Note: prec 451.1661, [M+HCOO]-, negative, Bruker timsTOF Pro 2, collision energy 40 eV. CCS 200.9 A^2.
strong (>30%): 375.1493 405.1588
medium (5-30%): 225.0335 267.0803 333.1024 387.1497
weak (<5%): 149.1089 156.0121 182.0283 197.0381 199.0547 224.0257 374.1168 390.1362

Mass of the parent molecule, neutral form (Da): 406.1675
Possible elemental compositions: C19H26N4O4S (+1.0 ppm), C19H27ClN6S (-6.8 ppm), C21H30ClF3S (-7.4 ppm); 138 CHNOPSFCl formulas within 10 ppm
Chemical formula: C19H26N4O4S
What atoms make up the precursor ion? C20H27N4O6S-
Major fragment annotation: 405.1588 C19H25N4O4S-; 375.1493 C18H23N4O3S-; 333.1024 C15H17N4O3S-; 267.0803 C12H15N2O3S-; 225.0335 C9H9N2O3S-
Neutral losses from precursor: CH2O2 (formic acid from the adduct) to 405.1588
Can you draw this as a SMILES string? CC(NC(=O)C1CCOC1c1ccnn1C(C)C)c1cccc(S(N)(=O)=O)c1
